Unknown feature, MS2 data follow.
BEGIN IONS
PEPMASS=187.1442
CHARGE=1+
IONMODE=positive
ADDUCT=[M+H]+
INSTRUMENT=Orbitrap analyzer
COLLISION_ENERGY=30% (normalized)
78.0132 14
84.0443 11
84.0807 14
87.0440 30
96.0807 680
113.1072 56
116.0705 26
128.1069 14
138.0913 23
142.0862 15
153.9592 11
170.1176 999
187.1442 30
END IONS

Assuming [M+H]+, what neutral mass results? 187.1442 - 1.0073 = 186.1369 Da.
Which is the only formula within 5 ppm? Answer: C9H18N2O2 (+0.5 ppm, RDBE 2).
Can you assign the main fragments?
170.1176 C9H16NO2+, loss of ammonia (H3N)
113.1072 C6H13N2+, loss of C3H6O2
96.0807 C6H10N+, loss of C3H9NO2
87.0440 C4H7O2+, loss of C5H12N2
Compound: COC(=O)CCN1CCCC(N)C1; Formula: C9H18N2O2
